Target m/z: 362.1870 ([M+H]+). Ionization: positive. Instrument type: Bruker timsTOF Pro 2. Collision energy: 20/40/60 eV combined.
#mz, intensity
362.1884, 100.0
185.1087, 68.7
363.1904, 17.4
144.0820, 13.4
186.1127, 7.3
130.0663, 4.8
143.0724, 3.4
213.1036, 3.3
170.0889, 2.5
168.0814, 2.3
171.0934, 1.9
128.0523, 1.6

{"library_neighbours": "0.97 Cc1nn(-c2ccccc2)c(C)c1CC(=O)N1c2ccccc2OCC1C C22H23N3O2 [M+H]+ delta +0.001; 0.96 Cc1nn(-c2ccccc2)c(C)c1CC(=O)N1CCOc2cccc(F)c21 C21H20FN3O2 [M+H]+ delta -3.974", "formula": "C22H23N3O2", "fragments": "213.1036 C13H13N2O+, 185.1087 C12H13N2+, 144.0820 C10H10N+, 143.0724 C10H9N+, 130.0663 C9H8N+", "smiles": "Cc1ccc2c(c1)OCCN2C(=O)Cc1c(C)nn(-c2ccccc2)c1C"}
